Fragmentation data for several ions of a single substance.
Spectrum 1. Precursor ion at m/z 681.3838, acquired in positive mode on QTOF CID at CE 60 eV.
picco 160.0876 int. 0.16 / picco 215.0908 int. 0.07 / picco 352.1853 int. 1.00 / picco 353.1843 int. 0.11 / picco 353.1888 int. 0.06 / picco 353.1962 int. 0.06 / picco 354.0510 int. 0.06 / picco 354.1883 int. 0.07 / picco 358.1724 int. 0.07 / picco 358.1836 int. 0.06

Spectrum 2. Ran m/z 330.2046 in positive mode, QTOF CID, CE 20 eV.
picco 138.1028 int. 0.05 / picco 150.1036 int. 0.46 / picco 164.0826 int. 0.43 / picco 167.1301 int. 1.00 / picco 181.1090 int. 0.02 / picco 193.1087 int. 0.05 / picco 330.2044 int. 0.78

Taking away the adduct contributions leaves 329.1973 from 681.3838 as [2M+Na]+; 329.1973 from 330.2046 as [M+H]+.
{"formula": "C16H23N7O", "fragments": "from the [2M+Na]+ precursor, 352.1853 C16H23N7NaO+; 215.0908 C9H12N4NaO+; 160.0876 C9H10N3+", "smiles": "CCc1nc2n(n1)CCCC2NC(=O)Nc1ccc(N(C)C)nc1"}
